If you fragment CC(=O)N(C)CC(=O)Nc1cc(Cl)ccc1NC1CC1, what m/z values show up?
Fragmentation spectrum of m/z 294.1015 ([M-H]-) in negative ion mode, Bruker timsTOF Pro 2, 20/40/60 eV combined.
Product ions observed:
97.017 3
112.041 3
115.030 8
143.062 4
151.007 51
164.015 20
179.038 100
181.054 46
194.049 6
234.080 8
252.091 93
276.090 4
294.101 38
Collision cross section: 181.1
